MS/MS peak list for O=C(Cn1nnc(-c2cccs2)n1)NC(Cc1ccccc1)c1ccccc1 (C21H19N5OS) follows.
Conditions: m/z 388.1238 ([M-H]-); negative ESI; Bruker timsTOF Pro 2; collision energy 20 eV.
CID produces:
MAJOR [above 30% of base peak]: 165.024; 107.991
MODERATE [5-30%]: 151.009; 388.124; 82.996; 110.007
MINOR [below 5%]: 222.092; 91.055; 166.021
Collision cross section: 194.8
